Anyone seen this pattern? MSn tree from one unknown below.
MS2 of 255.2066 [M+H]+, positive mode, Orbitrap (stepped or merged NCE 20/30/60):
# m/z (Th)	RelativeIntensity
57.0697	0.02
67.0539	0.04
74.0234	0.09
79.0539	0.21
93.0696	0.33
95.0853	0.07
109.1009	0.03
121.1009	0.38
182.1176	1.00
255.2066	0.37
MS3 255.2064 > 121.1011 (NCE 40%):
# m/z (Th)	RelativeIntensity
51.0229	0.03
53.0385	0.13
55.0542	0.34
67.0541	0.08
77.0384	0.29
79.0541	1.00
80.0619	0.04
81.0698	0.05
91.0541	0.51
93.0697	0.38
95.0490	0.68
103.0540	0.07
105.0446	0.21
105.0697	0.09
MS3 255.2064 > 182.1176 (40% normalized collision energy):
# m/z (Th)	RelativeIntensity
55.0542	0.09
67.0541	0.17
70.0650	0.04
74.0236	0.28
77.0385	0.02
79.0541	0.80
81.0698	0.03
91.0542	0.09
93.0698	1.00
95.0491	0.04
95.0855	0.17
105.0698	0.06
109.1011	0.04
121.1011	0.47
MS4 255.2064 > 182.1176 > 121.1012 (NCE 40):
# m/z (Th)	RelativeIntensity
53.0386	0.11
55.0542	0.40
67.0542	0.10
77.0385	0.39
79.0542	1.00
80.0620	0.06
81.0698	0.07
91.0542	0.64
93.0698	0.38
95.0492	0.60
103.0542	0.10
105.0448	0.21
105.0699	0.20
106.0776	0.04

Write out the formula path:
C14H27N2O2+ -(C5H14N2O2)-> C9H13+
C14H27N2O2+ -(C4H11N)-> C10H16NO2+ -(CH3NO2)-> C9H13+
- What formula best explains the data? C14H26N2O2
- Please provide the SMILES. CC(C)(C)OC(=O)NCC12CCC(N)(CC1)CC2
